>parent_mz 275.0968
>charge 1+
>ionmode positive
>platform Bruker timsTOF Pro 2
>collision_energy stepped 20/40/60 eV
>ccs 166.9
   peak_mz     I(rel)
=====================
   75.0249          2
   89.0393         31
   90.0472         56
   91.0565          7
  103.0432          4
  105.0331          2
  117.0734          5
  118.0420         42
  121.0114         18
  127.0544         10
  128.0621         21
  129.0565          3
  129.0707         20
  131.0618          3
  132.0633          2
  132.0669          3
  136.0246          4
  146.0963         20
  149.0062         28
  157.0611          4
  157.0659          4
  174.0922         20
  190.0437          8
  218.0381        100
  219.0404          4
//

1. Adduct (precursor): [M+H]+
2. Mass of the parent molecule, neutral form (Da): 274.0888
3. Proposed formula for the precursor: C13H15N4OS+
4. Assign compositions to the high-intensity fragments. 218.0381 C10H8N3OS+, 174.0922 C11H12NO+, 149.0062 C8H5OS+, 90.0472 C7H6+, 89.0393 C7H5+
5. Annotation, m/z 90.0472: C7H6+
6. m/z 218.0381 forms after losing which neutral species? C3H7N
7. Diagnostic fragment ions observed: 105.0331 = benzoyl
8. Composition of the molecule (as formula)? C13H14N4OS
9. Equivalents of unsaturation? 9
10. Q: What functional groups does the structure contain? amide; thioether; benzene ring
11. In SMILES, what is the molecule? C(Sc1nnc[nH]1)c1ccc(C(=O)NC2CC2)cc1
